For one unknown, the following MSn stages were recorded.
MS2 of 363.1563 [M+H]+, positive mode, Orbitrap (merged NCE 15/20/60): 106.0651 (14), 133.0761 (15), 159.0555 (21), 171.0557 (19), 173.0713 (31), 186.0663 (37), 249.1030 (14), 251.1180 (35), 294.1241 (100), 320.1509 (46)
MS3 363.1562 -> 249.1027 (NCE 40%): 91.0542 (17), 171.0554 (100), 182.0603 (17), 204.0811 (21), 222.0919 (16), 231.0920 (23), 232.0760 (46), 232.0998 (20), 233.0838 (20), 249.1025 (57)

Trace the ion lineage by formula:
C19H19N6O2+ -(C3H6N4O)-> C16H13N2O+
{"formula": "C19H18N6O2", "smiles": "NC(=O)N1CCc2cc(NC(=O)c3ccccc3Cn3cncn3)ccc21"}
